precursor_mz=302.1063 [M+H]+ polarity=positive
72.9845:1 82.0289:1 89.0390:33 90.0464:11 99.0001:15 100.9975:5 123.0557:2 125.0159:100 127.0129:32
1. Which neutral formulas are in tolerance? C16H16ClN3O (+2.8 ppm), C9H10F3N9 (-7.0 ppm), C12H22Cl2FNO2 (-7.1 ppm), C12H20N3O2PS (-7.8 ppm); 36 CHNOPSFCl formulas within 10 ppm
2. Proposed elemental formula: C16H16ClN3O
3. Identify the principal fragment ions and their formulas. 125.0159 C7H6Cl+, 90.0464 C7H6+, 89.0390 C7H5+
4. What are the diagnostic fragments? 125.0159 = chlorobenzyl
5. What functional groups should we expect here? nitrile; benzene ring; pyridine; aryl chloride
6. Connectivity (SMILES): N#CCCCOc1cccnc1NCc1ccc(Cl)cc1
7. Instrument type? Bruker timsTOF Pro 2
8. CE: 60 eV
9. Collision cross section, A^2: 169.2
